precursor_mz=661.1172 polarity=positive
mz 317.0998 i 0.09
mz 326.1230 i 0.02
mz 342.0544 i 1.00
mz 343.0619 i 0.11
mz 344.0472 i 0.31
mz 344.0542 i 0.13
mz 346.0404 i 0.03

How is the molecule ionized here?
[2M+Na]+
Neutral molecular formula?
C13H18ClNO4S
Any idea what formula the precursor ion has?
C26H36Cl2N2NaO8S2+
MS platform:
Bruker timsTOF Pro 2
Which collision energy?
20/40/60 eV combined
Collision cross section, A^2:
244.3
